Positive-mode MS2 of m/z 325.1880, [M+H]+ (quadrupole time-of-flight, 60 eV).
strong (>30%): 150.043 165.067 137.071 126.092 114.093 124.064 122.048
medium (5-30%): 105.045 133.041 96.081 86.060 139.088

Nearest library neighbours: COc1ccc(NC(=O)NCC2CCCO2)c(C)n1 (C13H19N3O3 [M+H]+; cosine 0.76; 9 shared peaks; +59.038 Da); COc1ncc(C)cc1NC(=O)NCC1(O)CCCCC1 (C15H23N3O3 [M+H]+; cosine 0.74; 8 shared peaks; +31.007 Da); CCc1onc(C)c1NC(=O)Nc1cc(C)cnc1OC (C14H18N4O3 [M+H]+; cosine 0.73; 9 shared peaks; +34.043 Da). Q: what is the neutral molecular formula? C15H24N4O4. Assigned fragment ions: 165.067 C8H9N2O2+, 150.043 C7H6N2O2+, 137.071 C7H9N2O+, 126.092 C7H12NO+, 124.064 C6H8N2O+, 122.048 C6H6N2O+, 114.093 C6H12NO+, 105.045 C6H5N2+. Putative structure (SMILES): COc1ccc(NC(=O)NCC2(CO)COCC(C)N2)c(C)n1.
